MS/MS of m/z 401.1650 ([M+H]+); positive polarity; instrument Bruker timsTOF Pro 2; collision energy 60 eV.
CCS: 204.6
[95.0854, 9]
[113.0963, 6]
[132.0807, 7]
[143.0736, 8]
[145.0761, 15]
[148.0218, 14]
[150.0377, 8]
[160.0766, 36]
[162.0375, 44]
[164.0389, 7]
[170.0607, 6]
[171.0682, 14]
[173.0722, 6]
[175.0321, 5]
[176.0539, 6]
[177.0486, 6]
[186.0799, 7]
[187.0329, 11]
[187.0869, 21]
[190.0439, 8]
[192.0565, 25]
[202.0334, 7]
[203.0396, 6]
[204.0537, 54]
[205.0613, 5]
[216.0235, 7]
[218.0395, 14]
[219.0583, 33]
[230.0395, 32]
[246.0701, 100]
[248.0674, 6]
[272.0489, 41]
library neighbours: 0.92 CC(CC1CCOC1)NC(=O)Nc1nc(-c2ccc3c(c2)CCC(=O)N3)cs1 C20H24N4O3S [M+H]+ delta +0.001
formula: C20H24N4O3S
fragments: 272.0489 C13H10N3O2S+; 246.0701 C12H12N3OS+; 230.0395 C11H8N3OS+; 219.0583 C11H11N2OS+; 218.0395 C10H8N3OS+; 190.0439 C9H8N3S+; 187.0329 C10H7N2S+; 95.0854 C7H11+
rdbe: 11
smiles: CC1(CNC(=O)Nc2nc(-c3ccc4c(c3)CCC(=O)N4)cs2)CCOCC1
